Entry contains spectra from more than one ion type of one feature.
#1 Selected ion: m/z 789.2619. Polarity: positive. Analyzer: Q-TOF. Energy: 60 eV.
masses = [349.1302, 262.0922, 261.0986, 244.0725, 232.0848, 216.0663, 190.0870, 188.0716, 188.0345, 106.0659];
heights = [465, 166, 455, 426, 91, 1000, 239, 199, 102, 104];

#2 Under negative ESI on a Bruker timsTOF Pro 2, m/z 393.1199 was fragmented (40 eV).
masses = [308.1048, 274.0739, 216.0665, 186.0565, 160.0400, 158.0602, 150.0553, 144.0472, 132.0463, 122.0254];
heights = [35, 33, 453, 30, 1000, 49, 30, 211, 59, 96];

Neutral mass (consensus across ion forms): 394.1273 from 789.2619 as [2M+H]+; 394.1272 from 393.1199 as [M-H]-
formula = C20H18N4O5
fragments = from the [2M+H]+ precursor, 349.1302 C19H17N4O3+; 261.0986 C12H13N4O3+; 244.0725 C12H10N3O3+; 106.0659 C7H8N+
smiles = Cc1c(C(=O)NC(C(=O)O)c2ccccc2)nnn1-c1ccc2c(c1)OCCO2
